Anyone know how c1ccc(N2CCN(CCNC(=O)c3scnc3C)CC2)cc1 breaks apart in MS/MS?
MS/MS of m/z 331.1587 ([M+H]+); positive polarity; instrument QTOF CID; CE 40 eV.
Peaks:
<m_z>98.006 120.081 126.001 163.123 169.044 171.040</m_z>
<int>29 33 685 45 1000 52</int>
CCS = 183.2
